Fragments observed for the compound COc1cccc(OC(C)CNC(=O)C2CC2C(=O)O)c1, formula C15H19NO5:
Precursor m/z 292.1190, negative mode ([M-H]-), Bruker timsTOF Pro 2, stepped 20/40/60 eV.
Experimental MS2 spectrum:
80.028 7 C5H4O-
108.022 86 C6H4O2-
123.045 100 C7H7O2-
124.076 2 C7H10NO-
168.067 34 C8H10NO3-
292.119 29 C15H18NO5-
Collision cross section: 170.6
